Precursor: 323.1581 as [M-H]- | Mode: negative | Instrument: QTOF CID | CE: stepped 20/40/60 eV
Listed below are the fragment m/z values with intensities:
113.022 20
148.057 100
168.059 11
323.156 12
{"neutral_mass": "324.1649", "formula": "C17H22F2N2O2", "smiles": "CC(NC(=O)NC1CC1c1cccc(F)c1F)C1CCOCC1"}
